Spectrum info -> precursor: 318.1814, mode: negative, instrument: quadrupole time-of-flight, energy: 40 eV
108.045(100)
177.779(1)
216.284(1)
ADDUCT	[M-H]-
FORMULA	C17H25N3O3
FRAGMENTS	108.045 C6H6NO-
RDBE	7
SMILES	O=C(NC1CCN(C(=O)CC(C)C)CC1)c1cccc(=O)n1C
